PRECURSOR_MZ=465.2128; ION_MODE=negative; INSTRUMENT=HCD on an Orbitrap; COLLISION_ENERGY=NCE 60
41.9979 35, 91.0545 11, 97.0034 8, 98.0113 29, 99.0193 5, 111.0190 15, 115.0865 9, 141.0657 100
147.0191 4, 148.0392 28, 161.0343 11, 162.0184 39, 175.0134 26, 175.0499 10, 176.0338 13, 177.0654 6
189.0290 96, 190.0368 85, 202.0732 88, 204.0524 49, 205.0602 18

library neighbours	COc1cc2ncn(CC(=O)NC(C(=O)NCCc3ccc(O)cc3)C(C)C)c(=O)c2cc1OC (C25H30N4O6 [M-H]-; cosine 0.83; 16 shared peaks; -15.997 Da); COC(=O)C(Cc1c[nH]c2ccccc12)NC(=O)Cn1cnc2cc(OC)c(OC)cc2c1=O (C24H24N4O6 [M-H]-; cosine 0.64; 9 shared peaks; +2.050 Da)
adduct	[M-H]-
formula	C25H30N4O5
fragments	205.0602 C10H9N2O3-; 204.0524 C10H8N2O3-; 190.0368 C9H6N2O3-; 189.0290 C9H5N2O3-; 161.0343 C8H5N2O2-; 141.0657 C6H9N2O2-; 91.0545 C7H7-; 41.9979 CNO-
smiles	COc1cc2ncn(CC(=O)NC(C(=O)NCCc3ccccc3)C(C)C)c(=O)c2cc1OC
